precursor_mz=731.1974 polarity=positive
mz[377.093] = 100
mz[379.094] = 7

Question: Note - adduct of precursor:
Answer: [2M+Na]+
Question: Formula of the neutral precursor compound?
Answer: C19H18N2O3S
Question: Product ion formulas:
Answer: 377.093 C19H18N2NaO3S+
Question: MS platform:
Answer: Bruker timsTOF Pro 2
Question: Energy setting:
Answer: 40 eV
Question: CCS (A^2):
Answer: 271.8
